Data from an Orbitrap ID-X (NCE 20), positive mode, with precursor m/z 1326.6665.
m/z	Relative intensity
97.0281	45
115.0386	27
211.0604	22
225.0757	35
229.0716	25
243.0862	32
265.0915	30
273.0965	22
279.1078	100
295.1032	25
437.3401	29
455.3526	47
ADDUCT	[M+NH4]+
FORMULA	C62H100O29
SMILES	CC1OC(OC2C(OC(=O)C34CCC(C)(C)CC3C3=CCC5C6(C)CCC(OC7OC(COC8OCC(O)C(O)C8O)C(O)C(O)C7O)C(C)(C)C6CCC5(C)C3(C)CC4O)OCC(O)C2O)C(O)C(O)C1OC1OCC(O)C(OC2OCC(O)C(O)C2O)C1O
NAME	Astersaponin F
